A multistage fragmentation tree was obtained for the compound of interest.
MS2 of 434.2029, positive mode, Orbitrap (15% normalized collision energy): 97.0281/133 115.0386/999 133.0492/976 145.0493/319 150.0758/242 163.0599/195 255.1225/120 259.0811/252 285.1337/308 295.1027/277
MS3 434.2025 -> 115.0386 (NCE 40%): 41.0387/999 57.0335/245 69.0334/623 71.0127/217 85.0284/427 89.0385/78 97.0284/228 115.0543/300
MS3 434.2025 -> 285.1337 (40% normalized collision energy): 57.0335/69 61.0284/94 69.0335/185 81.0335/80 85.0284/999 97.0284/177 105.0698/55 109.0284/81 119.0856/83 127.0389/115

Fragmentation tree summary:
C19H32NO10+ -(C14H25NO7)-> C5H7O3+
C19H32NO10+ -(C5H11NO4)-> C14H21O6+
Which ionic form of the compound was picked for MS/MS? [M+NH4]+. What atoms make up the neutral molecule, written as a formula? C19H28O10. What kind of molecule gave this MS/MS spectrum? Organic oxygen compounds > Organooxygen compounds > Carbohydrates and carbohydrate conjugates. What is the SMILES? O(CCc1ccccc1)C1OC(COC2OCC(O)(CO)C2O)C(O)C(O)C1O. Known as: Icariside D1.
